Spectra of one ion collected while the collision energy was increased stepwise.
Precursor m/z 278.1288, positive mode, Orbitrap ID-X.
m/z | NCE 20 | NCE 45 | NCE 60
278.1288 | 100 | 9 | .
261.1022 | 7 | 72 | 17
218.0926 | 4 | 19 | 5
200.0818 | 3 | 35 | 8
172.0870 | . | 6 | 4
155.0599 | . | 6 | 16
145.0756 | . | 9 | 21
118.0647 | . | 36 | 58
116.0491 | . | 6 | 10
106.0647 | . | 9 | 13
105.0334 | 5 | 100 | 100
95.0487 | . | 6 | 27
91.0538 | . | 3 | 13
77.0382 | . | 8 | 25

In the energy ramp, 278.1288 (C17H16N3O+) starts as the base peak and 105.0334 (C7H5O+) ends as it.
1. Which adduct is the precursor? [M+H]+
2. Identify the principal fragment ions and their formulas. 261.1022 C17H13N2O+; 200.0818 C11H10N3O+; 155.0599 C10H7N2+; 145.0756 C9H9N2+; 105.0334 C7H5O+; 91.0538 C7H7+; 77.0382 C6H5+
3. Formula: C17H15N3O
4. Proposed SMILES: Cc1ccc(-n2cnc(N)c2C(=O)c2ccccc2)cc1
